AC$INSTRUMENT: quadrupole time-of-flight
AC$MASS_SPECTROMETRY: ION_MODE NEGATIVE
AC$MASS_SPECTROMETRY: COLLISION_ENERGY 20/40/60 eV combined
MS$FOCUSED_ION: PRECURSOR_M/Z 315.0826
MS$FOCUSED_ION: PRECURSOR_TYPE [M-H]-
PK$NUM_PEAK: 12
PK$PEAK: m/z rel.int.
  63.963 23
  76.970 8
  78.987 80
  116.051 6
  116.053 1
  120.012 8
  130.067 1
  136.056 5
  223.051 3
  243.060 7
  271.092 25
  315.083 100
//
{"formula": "C13H17FN2O4S", "smiles": "CS(=O)(=O)N1CCN(Cc2ccc(C(=O)O)cc2F)CC1"}
